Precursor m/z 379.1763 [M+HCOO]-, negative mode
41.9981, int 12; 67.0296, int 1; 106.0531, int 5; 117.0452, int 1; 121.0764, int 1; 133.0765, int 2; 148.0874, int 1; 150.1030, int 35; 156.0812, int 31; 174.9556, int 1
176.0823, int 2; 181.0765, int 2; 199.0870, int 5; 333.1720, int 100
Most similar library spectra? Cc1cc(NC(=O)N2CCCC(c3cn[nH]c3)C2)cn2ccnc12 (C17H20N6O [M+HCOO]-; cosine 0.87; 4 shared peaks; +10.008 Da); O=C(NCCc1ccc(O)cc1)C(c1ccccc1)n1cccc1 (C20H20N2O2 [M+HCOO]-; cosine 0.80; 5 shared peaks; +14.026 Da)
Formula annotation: C20H22N4O
From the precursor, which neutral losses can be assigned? CH2O2 (formic acid from the adduct) to 333.1720
Compute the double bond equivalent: 12
Structure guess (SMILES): O=C(c1ccc(Cc2ccccc2)[nH]1)N1CCCCC1c1ncc[nH]1
Instrument: Orbitrap ID-X
Which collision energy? merged NCE 15/20/60
